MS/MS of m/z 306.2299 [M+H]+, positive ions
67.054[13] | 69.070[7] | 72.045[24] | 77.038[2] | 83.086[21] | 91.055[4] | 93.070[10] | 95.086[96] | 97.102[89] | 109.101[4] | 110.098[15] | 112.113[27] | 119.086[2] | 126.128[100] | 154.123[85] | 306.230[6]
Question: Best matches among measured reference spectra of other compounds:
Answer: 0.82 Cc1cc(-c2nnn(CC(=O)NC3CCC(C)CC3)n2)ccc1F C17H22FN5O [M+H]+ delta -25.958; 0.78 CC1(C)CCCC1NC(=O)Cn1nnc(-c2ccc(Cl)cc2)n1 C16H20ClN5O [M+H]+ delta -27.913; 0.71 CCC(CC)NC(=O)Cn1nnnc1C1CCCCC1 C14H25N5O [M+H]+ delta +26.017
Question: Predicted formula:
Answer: C16H27N5O
Question: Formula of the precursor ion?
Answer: C16H28N5O+
Question: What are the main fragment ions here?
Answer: 154.123 C9H16NO+; 126.128 C8H16N+; 112.113 C7H14N+; 110.098 C7H12N+; 97.102 C7H13+; 95.086 C7H11+; 83.086 C6H11+; 72.045 C3H6NO+
Question: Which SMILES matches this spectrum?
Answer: O=C(Cn1nnnc1C1CCCCC1)NCC1CCCCC1
Question: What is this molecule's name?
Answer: 2-(5-cyclohexyl-1H-1,2,3,4-tetrazol-1-yl)-N-(cyclohexylmethyl)acetamide
Question: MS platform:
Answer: Bruker timsTOF Pro 2
Question: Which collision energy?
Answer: 40 eV
Question: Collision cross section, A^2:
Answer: 187.4
